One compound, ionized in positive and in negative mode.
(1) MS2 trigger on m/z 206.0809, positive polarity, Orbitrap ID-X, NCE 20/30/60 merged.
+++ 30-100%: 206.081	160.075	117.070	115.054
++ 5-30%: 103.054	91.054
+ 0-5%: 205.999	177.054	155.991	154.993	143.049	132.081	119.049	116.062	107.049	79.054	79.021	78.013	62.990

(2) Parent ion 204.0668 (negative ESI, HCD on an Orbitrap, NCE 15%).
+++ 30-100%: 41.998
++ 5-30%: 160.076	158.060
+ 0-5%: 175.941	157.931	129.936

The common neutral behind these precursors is 205.0736 from 206.0809 as [M+H]+, 205.0741 from 204.0668 as [M-H]-.
Formula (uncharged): C11H11NO3. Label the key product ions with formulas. from the [M-H]- precursor, 160.076 C10H10NO-; 158.060 C10H8NO-; 41.998 CNO-. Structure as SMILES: O=C1CC(C(=O)O)(c2ccccc2)CN1.
